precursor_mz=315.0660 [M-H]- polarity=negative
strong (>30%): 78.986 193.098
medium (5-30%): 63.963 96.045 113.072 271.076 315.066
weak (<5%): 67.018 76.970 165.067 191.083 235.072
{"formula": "C12H16N2O6S", "precursor_ion": "C12H15N2O6S-", "name": "5-{[(1-methanesulfonylpyrrolidin-2-yl)formamido]methyl}furan-2-carboxylic acid", "smiles": "CS(=O)(=O)N1CCCC1C(=O)NCc1ccc(C(=O)O)o1", "instrument": "Bruker timsTOF Pro 2", "collision_energy": "stepped 20/40/60 eV", "ccs": "167.9"}
